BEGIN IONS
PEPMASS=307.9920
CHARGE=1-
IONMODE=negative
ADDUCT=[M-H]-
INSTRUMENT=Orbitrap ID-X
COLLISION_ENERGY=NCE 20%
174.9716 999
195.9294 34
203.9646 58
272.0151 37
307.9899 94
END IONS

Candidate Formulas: C11H13Cl2NO3S (-0.1 ppm), C10H13ClNO4PS (+0.4 ppm), C9H7Cl2F2N5O (-1.0 ppm), C8H14Cl2FNO4S (-3.8 ppm), C10H2ClF2N7O (+5.0 ppm); 32 CHNOPSFCl formulas within 5 ppm
Formula: C11H13Cl2NO3S
Precursor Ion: C11H12Cl2NO3S-
Smiles: Cc1ccc(Cl)c(S(=O)(=O)NC(=O)C(C)C)c1Cl
